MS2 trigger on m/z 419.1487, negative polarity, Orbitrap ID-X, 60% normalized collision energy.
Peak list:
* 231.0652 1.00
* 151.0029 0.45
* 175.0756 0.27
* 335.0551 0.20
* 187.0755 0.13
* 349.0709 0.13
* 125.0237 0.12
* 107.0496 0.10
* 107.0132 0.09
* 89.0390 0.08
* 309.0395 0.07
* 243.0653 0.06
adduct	[M-H]-
formula	C25H24O6
name	Kuwanon A
smiles	CC(C)=CCc1c(-c2ccc(O)c3c2OC(C)(C)C=C3)oc2cc(O)cc(O)c2c1=O
